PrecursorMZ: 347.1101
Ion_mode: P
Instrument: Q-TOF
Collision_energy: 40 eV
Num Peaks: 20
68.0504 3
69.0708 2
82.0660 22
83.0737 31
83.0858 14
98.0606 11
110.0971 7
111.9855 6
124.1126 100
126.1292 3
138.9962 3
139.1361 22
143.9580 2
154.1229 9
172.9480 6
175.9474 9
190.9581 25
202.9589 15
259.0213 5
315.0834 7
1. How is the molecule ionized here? [M+H]+
2. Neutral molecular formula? C14H22N2O4S2
3. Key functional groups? ester; methoxy; sulfonamide; piperidine; thiazole
4. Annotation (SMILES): O(C)C(=O)c1ncsc1S(=O)(=O)N1CCCC(C(C)(C)C)C1
